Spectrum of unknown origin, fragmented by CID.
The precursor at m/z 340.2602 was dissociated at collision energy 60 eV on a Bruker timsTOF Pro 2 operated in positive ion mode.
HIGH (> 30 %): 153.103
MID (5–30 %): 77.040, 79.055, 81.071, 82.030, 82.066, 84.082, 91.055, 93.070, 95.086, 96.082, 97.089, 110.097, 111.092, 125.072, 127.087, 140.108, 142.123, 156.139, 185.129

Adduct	[M+H]+
Formula	C18H33N3O3
Smiles	COCCN1CCCC1CNC(=O)N1CCC2(CCOCC2)CC1
